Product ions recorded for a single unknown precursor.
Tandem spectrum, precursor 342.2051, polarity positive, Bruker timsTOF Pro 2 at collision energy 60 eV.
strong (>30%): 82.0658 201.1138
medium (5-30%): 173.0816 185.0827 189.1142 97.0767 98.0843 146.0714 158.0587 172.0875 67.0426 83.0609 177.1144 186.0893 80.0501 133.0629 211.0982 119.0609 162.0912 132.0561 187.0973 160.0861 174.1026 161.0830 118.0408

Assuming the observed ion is [M+H]+, M is 342.2051 - 1.0073 = 341.1978 Da.
Even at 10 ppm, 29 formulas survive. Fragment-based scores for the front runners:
C15H28N5O2P -0.7 ppm, 71%
C14H24FN7O2 +0.8 ppm, 71%
C17H23N7O +4.1 ppm, 100%
C18H28FNO4 -7.1 ppm, 76%
C16H27N3O5 +8.1 ppm, 87%
The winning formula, C17H23N7O, shows a +4.1 ppm deviation and RDBE 10.
Taking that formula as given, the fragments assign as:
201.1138 C11H13N4+, loss of C6H11N3O
189.1142 C10H13N4+, loss of C7H11N3O
185.0827 C10H9N4+, loss of C7H15N3O
173.0816 C9H9N4+, loss of C8H15N3O
172.0875 C10H10N3+, loss of C7H14N4O
146.0714 C8H8N3+, loss of C9H16N4O
98.0843 C5H10N2+, loss of C12H14N5O
97.0767 C5H9N2+, loss of C12H15N5O
82.0658 C5H8N+, loss of C12H16N6O
Cleavage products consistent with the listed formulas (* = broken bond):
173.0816 *N(*)c1nnc(CC)c(CC)c1C#N
98.0843 *C1CN(*)CCN1C
97.0767 *C1CN(*)CCN1C
The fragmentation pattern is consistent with CCc1nnc(N2CCN(C)C(c3nc(C)no3)C2)c(C#N)c1CC, formula C17H23N7O.
